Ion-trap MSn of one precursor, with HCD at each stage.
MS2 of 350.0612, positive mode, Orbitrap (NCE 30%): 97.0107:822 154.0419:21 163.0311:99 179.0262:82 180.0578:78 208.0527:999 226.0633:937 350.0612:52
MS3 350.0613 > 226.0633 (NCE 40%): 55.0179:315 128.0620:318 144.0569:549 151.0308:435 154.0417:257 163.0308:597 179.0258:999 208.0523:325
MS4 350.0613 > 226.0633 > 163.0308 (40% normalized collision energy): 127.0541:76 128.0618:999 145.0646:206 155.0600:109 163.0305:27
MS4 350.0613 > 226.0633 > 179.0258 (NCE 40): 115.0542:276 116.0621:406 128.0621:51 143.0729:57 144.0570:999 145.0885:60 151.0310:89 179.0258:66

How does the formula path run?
C17H17ClNO3S+ -(C6H4OS)-> C11H13ClNO2+ -(CH5NO2)-> C10H8Cl+
C17H17ClNO3S+ -(C6H4OS)-> C11H13ClNO2+ -(CH5NO)-> C10H8ClO+
Adduct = [M+H]+
Formula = C17H16ClNO3S
Name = (3S,4R)-4-(4-chlorophenyl)-1-[2-(thiophen-3-yl)acetyl]pyrrolidine-3-carboxylic acid
Smiles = C(C(=O)N1CC(C(=O)O)C(c2ccc(Cl)cc2)C1)c1ccsc1
